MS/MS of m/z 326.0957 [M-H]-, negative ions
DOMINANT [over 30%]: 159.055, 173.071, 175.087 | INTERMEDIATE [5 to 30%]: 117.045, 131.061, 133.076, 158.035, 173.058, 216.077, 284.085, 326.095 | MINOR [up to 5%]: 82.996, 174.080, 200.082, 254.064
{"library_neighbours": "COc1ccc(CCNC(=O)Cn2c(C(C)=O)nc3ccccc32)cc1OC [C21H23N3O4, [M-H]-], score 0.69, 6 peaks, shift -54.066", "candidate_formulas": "C12H17F4N3OS (+0.4 ppm), C10H20ClFN5O2P (+0.8 ppm), C9H21N5O4S2 (-1.6 ppm), C9H18F5N3O2S (-3.1 ppm), C17H17N3O2S (-3.6 ppm); 29 CHNOPSFCl formulas within 5 ppm", "formula": "C17H17N3O2S", "fragments": "284.085 C15H14N3OS-, 216.077 C11H10N3O2-, 175.087 C10H11N2O-, 173.071 C10H9N2O-, 173.058 C9H7N3O-, 159.055 C9H7N2O-, 131.061 C8H7N2-, 117.045 C7H5N2-", "smiles": "CC(=O)Nc1ccc(C2=NN(C(C)=O)C(c3cccs3)C2)cc1", "instrument": "Orbitrap ID-X", "collision_energy": "NCE 45%"}
